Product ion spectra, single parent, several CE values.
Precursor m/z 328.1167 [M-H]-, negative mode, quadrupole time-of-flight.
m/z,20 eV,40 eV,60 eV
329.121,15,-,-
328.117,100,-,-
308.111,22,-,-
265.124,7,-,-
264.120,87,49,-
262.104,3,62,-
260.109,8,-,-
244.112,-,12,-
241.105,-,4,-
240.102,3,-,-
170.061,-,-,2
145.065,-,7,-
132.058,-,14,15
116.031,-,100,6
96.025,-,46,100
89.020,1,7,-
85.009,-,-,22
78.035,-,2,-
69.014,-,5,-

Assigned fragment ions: 308.111 C16H16F2NO3-; 264.120 C15H16F2NO-; 262.104 C15H14F2NO-; 244.112 C15H15FNO-; 132.058 C9H8O-; 116.031 C5H4F2N-. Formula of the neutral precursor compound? C16H18F3NO3. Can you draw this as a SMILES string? O=C(O)C1CN(CCc2ccc3c(c2)CCO3)CC1C(F)(F)F.
